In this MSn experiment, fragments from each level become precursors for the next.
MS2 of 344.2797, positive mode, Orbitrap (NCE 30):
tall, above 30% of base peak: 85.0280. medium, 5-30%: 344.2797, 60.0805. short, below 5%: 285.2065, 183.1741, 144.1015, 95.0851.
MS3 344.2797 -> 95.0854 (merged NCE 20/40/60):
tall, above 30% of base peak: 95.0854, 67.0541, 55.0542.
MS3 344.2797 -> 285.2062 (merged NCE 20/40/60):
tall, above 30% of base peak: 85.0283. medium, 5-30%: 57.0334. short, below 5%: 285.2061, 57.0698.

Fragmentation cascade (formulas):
C19H38NO4+ -(C12H27NO4)-> C7H11+
C19H38NO4+ -(C3H9N)-> C16H29O4+
adduct	[M]+
formula	C19H38NO4+
class	Fatty Acyls / Fatty acid esters
smiles	CCCCCCCCCCCC(=O)OC(CC(=O)O)C[N+](C)(C)C
name	Lauroylcarnitine
reported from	Homo sapiens
